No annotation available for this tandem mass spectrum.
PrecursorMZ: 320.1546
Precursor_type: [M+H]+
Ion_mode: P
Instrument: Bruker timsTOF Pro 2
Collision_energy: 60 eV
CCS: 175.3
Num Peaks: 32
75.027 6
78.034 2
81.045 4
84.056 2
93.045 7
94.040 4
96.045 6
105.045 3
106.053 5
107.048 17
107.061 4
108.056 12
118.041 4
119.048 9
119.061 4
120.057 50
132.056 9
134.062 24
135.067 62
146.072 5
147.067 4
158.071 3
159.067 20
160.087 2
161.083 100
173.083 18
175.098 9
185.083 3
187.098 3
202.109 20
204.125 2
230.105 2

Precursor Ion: C15H22N5OS+
Fragments: 202.109 C10H12N5+, 173.083 C9H9N4+, 161.083 C8H9N4+, 159.067 C8H7N4+, 135.067 C6H7N4+, 134.062 C5H12NOS+, 120.057 C6H6N3+, 107.048 C7H7O+
Formula: C15H21N5OS
Rdbe: 8
Groups: amide; aniline nitrogen; thioether; pyrrolidine; imidazole
Smiles: CSC(C)CC(=O)N1CCC(Nc2ccc3nccn3n2)C1
